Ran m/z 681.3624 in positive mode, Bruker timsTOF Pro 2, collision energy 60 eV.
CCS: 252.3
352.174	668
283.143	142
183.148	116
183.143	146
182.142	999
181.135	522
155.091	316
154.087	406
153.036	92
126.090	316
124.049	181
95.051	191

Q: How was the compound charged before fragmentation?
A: [2M+Na]+
Q: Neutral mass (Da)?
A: 329.1852
Q: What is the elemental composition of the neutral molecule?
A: C17H23N5O2
Q: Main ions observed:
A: 352.174 C17H23N5NaO2+, 283.143 C15H20N2NaO2+, 154.087 C8H12NO2+, 95.051 C6H7O+
Q: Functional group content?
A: amide, benzene ring
Q: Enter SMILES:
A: CCCN(CC(=O)Nc1ccccc1C)C(=O)CCn1cncn1
